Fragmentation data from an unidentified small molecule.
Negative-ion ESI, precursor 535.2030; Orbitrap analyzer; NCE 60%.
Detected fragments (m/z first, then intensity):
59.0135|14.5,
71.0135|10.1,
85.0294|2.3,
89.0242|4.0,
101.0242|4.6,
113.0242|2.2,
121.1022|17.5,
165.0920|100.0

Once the [M+HCOO]- adduct is accounted for, M = 535.2030 - 44.9982 = 490.2048 Da.
Searched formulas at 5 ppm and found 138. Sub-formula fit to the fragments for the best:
C20H36F2O9S 0.0 ppm, 100%
C22H34O12 -0.5 ppm, 100%
C35H26N2O +0.6 ppm, 100%
C28H36Cl2O3 +1.3 ppm, 100%
Parsimony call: C22H34O12 (-0.5 ppm, RDBE 6) beats C35H26N2O, which covers the fragments equally but needs more heteroatom kinds.
My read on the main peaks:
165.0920 C10H13O2-, loss of C13H22O12
121.1022 C9H13-, loss of C14H22O14
101.0242 C4H5O3-, loss of C19H30O11
89.0242 C3H5O3-, loss of C20H30O11
71.0135 C3H3O2-, loss of C20H32O12
59.0135 C2H3O2-, loss of C21H32O12; acetate or sugar cross-ring ion
Fragments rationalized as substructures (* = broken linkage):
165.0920 *OC(=O)C1=C(C)C=CCC1(C)C
121.1022 *C1=C(C)C=CCC1(C)C
101.0242 *C(O)C(O)C(*)CO
71.0135 *C(O)C(*)CO
What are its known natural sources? Gardenia jasminoides
Which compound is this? jasminoside R, C22H34O12, SMILES CC1=C(C(=O)OC2OC(COC3OC(CO)C(O)C(O)C3O)C(O)C(O)C2O)C(C)(C)CC=C1.
